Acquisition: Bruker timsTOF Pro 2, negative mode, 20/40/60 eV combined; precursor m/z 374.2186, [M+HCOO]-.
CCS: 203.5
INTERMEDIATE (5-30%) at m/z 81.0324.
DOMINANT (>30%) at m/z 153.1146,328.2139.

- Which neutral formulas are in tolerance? C18H27N5O (-3.5 ppm), C16H32N3O2P (-8.6 ppm), C11H29F2N7S (+9.3 ppm); 14 CHNOPSFCl formulas within 10 ppm
- Formula: C18H27N5O
- Parent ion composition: C19H28N5O3-
- IHD? 8
- Top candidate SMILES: Cc1cccc(C(C)(C)NC(=O)Nc2cnn(CCN(C)C)c2)c1
